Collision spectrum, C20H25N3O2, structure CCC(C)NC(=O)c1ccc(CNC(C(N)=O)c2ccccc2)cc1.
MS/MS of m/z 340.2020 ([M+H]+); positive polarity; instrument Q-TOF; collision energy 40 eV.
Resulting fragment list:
strong [above 30% of base peak]: 91.0543, 106.0653, 118.0418, 134.0606, 190.1234. medium [5-30%]: 72.0810, 79.0544, 105.0703, 119.0862, 161.0836, 162.0920, 162.1282, 172.1129. weak [below 5%]: 77.0384, 90.0466, 144.0809, 145.1014, 147.1178, 173.0972.
Ion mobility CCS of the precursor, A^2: 194.8
